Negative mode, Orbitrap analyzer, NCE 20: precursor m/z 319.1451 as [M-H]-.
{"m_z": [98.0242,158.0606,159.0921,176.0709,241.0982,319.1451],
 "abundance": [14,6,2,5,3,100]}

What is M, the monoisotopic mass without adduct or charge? 320.1525. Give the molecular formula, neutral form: C20H20N2O2. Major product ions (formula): 241.0982 C14H13N2O2-, 176.0709 C10H10NO2-, 158.0606 C10H8NO-, 98.0242 C4H4NO2-. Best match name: N-[2-(1H-indol-3-yl)ethyl]-4-oxo-4-phenylbutanamide. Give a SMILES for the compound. O=C(CCC(=O)c1ccccc1)NCCc1c[nH]c2ccccc12.
